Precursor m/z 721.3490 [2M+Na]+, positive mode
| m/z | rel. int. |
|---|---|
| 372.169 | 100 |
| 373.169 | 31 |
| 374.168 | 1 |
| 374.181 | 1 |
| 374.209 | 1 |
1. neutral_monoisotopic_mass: 349.1790
2. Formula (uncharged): C21H23N3O2
3. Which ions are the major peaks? 372.169 C21H23N3NaO2+
4. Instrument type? Bruker timsTOF Pro 2
5. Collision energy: 60 eV
6. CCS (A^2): 253.4
